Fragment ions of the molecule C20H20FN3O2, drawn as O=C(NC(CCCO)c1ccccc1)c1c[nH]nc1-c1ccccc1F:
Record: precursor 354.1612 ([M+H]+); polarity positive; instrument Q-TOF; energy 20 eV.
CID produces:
131.086 19
189.046 10
206.073 100
Ion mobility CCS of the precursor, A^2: 178.6
